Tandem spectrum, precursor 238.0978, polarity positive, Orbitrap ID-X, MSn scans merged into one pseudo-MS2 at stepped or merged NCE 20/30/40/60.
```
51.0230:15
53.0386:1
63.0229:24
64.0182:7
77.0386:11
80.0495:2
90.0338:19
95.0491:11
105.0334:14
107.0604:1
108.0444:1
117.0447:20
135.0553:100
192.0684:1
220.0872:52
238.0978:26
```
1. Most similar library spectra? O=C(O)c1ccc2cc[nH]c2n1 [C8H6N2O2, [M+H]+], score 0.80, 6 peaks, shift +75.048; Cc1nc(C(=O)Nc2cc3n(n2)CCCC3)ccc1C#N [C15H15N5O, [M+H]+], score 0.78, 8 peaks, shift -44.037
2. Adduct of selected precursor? [M+H]+
3. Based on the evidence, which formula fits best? C14H11N3O
4. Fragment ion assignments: 220.0872 C14H10N3+; 117.0447 C7H5N2+; 90.0338 C6H4N+
5. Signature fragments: 105.0334 = benzoyl, 77.0386 = phenyl
6. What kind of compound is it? Organoheterocyclic compounds > Pyrrolopyridines
7. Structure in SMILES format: O=C(Nc1cc2cc[nH]c2cn1)c1ccccc1
8. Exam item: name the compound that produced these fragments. OAC1
